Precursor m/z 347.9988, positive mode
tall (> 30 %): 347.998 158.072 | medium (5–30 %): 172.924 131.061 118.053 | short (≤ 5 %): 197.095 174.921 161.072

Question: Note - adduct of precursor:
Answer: [M+H]+
Question: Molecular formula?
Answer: C14H10BrN3O3
Question: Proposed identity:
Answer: N-{2-[5-(5-bromofuran-3-yl)-1,2,4-oxadiazol-3-yl]phenyl}acetamide
Question: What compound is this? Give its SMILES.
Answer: CC(=O)Nc1ccccc1-c1noc(-c2coc(Br)c2)n1
Question: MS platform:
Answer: Bruker timsTOF Pro 2
Question: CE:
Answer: 20 eV
Question: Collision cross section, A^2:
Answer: 171.5
